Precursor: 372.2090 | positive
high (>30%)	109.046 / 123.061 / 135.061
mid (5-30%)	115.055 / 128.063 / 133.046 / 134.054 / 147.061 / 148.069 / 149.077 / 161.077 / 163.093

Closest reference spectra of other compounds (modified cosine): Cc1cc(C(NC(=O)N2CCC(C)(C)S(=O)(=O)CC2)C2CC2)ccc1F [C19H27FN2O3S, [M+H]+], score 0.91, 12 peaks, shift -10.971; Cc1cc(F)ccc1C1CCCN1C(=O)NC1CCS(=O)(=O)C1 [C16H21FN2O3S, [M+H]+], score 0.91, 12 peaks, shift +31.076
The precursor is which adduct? [M+H]+
What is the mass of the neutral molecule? 371.2009
Formula: C21H26FN3O2
Looking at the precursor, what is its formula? C21H27FN3O2+
Note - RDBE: 10
Resolved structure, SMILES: Cc1cc(CC2(C(=O)NC3CC(Cn4ccnc4)CC3O)CC2)ccc1F
Instrument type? Bruker timsTOF Pro 2
CE: 60 eV
Collision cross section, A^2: 192.3
